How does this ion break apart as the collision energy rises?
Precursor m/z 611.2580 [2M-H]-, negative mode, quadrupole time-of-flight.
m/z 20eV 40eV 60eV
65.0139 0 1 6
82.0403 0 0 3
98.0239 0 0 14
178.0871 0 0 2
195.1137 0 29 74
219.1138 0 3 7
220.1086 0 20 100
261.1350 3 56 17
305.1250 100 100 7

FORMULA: C14H18N4O4
SMILES: O=C(O)c1cc(NC(=O)C2CC(=O)N(C3CCCC3)C2)[nH]n1
